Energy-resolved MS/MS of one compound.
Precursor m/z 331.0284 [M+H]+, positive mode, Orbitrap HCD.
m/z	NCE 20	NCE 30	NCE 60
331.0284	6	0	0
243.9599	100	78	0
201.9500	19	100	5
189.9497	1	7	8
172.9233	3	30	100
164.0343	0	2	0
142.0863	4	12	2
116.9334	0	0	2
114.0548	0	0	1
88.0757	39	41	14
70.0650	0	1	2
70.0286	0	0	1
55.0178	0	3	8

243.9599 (C8H7BrNO3+) is most intense at low collision energy but is overtaken by 172.9233 (C5H2BrO2+) at high collision energy.
Major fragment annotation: 243.9599 C8H7BrNO3+, 201.9500 C6H5BrNO2+, 172.9233 C5H2BrO2+, 142.0863 C7H12NO2+, 88.0757 C4H10NO+. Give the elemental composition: C12H15BrN2O4. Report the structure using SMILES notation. O=C(NCCC(=O)N1CCOCC1)c1ccc(Br)o1.
